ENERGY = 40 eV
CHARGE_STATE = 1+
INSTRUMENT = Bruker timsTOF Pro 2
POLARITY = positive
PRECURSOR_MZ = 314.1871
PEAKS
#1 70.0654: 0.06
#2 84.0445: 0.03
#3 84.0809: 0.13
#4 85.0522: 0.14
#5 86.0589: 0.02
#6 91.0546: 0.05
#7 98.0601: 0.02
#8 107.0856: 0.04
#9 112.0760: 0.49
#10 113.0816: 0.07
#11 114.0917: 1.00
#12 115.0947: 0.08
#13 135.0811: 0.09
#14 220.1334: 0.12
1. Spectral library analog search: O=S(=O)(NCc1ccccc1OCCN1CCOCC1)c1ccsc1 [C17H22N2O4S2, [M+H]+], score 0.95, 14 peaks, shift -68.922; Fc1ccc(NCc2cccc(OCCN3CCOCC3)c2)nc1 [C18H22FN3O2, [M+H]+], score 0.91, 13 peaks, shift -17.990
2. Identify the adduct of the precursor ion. [M+H]+
3. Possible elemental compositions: C10H25ClFN7O (+1.6 ppm), C18H23N3O2 (+2.5 ppm), C13H24ClN7 (+5.3 ppm), C10H28ClN7S (-5.5 ppm), C15H24F5N (-9.8 ppm); 25 CHNOPSFCl formulas within 10 ppm
4. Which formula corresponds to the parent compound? C18H23N3O2
5. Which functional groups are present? tertiary amine; benzene ring; pyridine; morpholine
6. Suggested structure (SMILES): c1ccc(NCc2ccccc2OCCN2CCOCC2)nc1
